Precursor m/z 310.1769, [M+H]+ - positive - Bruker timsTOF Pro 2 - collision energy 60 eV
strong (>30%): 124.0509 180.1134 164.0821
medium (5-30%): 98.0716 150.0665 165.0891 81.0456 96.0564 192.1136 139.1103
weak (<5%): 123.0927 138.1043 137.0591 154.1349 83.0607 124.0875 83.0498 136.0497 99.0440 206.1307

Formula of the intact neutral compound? C15H23N3O4
2D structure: Cn1nc(C(C)(C)C)cc1NC(=O)C1(C(=O)O)CCOCC1
